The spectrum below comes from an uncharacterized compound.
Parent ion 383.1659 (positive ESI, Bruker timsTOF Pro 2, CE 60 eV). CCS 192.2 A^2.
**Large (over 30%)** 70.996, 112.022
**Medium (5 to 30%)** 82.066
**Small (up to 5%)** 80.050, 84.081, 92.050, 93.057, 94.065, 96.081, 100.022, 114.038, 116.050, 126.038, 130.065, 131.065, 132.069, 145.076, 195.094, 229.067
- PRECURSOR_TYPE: [M+H]+
- What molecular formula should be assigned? C19H22N6OS
- Which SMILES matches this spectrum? Cc1nc(CN2CCC(C(=O)Nc3cccc(-n4ccnn4)c3)CC2)cs1
